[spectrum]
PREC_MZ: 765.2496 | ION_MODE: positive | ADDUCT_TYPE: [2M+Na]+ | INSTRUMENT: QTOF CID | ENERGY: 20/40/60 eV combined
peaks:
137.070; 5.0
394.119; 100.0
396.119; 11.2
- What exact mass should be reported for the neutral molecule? 371.1304
- Which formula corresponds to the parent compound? C19H21N3O3S
- Exercise: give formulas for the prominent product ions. 394.119 C19H21N3NaO3S+, 137.070 C5H10N2NaO+
- Structure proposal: CCc1ccc(C(=O)Nc2sccc2C(=O)N2CCNC(=O)CC2)cc1
